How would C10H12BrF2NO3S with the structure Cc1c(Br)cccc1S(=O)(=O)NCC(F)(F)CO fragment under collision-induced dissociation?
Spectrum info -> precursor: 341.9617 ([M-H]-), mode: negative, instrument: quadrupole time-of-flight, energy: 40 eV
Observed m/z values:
[78.9195 70 Br-; 83.0007 3; 168.9654 3 C7H6Br-; 232.9281 100 C7H6BrO2S-; 247.9391 26 C7H7BrNO2S-; 257.9216 3; 321.9545 7 C10H10BrFNO3S-]
CCS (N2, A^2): 158.5
